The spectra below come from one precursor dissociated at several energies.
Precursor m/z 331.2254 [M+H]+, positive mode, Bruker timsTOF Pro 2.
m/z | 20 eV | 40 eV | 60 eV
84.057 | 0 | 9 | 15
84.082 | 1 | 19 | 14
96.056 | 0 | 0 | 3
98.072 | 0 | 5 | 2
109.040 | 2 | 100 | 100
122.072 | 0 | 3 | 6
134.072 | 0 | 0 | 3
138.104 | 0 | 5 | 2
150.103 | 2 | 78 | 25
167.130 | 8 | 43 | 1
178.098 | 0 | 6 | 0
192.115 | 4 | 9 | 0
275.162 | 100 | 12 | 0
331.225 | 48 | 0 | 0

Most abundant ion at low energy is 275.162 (C13H19N6O+); at high energy it is 109.040 (C5H5N2O+).
{"formula": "C17H26N6O", "name": "1-(1-tert-butyl-5-methyl-1H-pyrazole-3-carbonyl)-2-(5-methyl-1H-1,2,4-triazol-3-yl)piperidine", "smiles": "Cc1nc(C2CCCCN2C(=O)c2cc(C)n(C(C)(C)C)n2)n[nH]1"}
